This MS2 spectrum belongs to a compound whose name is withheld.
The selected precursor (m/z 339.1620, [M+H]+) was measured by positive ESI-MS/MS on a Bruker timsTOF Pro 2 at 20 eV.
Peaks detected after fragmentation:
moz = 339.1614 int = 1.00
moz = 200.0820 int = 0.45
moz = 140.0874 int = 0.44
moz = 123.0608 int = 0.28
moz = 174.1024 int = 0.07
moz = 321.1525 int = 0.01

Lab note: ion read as [M+H]+, so M = 339.1620 - 1.0073 = 338.1547 Da.
Of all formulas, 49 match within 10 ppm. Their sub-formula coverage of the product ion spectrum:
C19H19FN4O +1.3 ppm, 100%
C16H20F2N4O2 -2.1 ppm, 100%
C9H17F3N10O +2.5 ppm, 100%
Fragment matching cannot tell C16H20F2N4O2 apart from C19H19FN4O; the correct formula is C19H19FN4O (+1.3 ppm, RDBE 12).
Diagnostic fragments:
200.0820 C11H10N3O+, loss of C8H10FN
174.1024 C10H12N3+, loss of C9H8FNO
140.0874 C8H11FN+, loss of C11H9N3O
123.0608 C8H8F+, loss of C11H12N4O
Cleavage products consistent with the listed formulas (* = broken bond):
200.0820 *C(=O)Nc1nn(C)cc1-c1ccccc1
174.1024 *Nc1nn(C)cc1-c1ccccc1
140.0874 *NCCc1cccc(F)c1
123.0608 *CCc1cccc(F)c1
Best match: Cn1cc(-c2ccccc2)c(NC(=O)NCCc2cccc(F)c2)n1 [C19H19FN4O]
